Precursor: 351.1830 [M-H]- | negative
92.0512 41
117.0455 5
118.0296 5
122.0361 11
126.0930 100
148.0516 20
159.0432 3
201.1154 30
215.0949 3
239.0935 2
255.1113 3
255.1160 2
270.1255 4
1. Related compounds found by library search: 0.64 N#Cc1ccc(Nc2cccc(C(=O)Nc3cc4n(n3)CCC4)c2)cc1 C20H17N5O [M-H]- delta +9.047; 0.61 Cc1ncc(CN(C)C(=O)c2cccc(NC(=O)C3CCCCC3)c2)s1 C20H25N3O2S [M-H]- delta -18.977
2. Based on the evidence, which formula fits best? C20H24N4O2
3. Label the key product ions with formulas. 201.1154 C11H13N4-; 148.0516 C7H6N3O-; 126.0930 C7H12NO-; 122.0361 C5H4N3O-; 118.0296 C7H4NO-; 117.0455 C7H5N2-; 92.0512 C6H6N-
4. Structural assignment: O=C(Nc1cc2n(n1)CCC2)c1cccc(NC(=O)C2CCCCC2)c1
5. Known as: 3-cyclohexaneamido-N-{4H,5H,6H-pyrrolo[1,2-b]pyrazol-2-yl}benzamide
6. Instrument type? Bruker timsTOF Pro 2
7. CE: 60 eV
8. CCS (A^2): 201.5
